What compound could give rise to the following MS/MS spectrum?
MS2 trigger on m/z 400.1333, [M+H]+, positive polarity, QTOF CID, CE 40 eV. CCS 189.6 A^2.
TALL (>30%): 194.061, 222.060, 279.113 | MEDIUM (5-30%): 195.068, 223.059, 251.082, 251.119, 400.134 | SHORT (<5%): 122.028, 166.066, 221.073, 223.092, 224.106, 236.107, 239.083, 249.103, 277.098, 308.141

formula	C20H21N3O4S
smiles	CCS(=O)(=O)N1CC(CNC(=O)c2cc(-c3ccco3)nc3ccccc23)C1
